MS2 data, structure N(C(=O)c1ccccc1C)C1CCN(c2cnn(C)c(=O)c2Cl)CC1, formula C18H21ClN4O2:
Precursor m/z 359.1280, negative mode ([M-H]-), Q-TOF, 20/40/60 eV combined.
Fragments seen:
Tall:
302.107 / 359.128 [C18H20ClN4O2-]
Medium:
133.066 [C9H9O-] / 158.012 [C5H5ClN3O-] / 188.107 [C12H14NO-] / 266.132
Short:
91.055 [C7H7-] / 134.062 [C8H8NO-]
Collision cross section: 191.3
